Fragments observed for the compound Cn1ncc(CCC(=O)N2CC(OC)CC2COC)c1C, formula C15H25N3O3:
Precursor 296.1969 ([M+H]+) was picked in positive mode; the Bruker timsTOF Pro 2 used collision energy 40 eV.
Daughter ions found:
picco 71.0500 int. 3
picco 80.0503 int. 4
picco 82.0660 int. 22
picco 109.0766 int. 100
picco 114.0920 int. 29
picco 146.1182 int. 18
